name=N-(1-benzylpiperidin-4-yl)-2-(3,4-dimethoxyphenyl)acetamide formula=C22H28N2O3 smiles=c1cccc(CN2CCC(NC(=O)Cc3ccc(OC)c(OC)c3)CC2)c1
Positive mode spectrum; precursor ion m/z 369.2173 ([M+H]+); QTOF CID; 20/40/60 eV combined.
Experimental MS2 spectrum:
- S [30-100%]: 91.0549 [C7H7+] 369.2179 [C22H29N2O3+]
- M [5-30%]: 151.0763 [C9H11O2+] 174.1285 [C12H16N+]
- W [0-5%]: 84.0812 [C5H10N+]
CCS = 195.8
